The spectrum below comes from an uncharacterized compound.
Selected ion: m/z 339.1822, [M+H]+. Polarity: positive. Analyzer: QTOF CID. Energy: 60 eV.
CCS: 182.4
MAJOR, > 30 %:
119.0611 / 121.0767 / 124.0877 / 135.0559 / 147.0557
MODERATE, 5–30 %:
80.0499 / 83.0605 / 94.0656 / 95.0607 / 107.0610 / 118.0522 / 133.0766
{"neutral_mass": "338.1743", "precursor_ion": "C19H23N4O2+", "fragments": "147.0557 C8H7N2O+; 135.0559 C7H7N2O+; 124.0877 C6H10N3+; 121.0767 C7H9N2+; 119.0611 C7H7N2+", "formula": "C19H22N4O2", "rdbe": "11", "groups": "amide, lactam, benzene ring, pyrazole", "smiles": "CN1C(=O)CCC(C(=O)N2Cc3ccccc3C2)C1c1cnn(C)c1", "name": "5-(2,3-dihydro-1H-isoindole-2-carbonyl)-1-methyl-6-(1-methyl-1H-pyrazol-4-yl)piperidin-2-one"}
